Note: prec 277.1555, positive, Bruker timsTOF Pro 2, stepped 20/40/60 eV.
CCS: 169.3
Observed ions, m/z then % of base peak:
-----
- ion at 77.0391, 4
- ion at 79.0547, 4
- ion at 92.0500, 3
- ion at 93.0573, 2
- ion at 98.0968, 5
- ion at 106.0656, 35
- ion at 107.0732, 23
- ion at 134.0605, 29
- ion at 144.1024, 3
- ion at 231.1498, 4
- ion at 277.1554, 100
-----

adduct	[M+H]+
formula	C15H20N2O3
smiles	Cc1ccncc1CC(=O)N1CCC(C)(C(=O)O)CC1
